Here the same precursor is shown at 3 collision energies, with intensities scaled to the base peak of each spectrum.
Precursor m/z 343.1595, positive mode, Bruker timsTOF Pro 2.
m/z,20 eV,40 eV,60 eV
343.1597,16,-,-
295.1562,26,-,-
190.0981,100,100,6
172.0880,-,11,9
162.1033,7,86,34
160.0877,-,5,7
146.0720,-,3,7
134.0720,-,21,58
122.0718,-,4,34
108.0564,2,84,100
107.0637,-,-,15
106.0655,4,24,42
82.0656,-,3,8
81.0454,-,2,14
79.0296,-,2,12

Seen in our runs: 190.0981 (C10H12N3O+) tops the low-energy scan, 108.0564 (C5H6N3+) tops the high-energy scan.
Q: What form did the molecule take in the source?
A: [M+H]+
Q: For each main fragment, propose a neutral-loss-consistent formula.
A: 295.1562 C17H19N4O+, 190.0981 C10H12N3O+, 172.0880 C10H10N3+, 162.1033 C9H12N3+, 134.0720 C7H8N3+, 122.0718 C6H8N3+, 108.0564 C5H6N3+, 106.0655 C7H8N+
Q: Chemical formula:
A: C18H22N4OS
Q: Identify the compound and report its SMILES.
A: CSCc1ccc(NC(=O)C2CCN(c3cnccn3)CC2)cc1
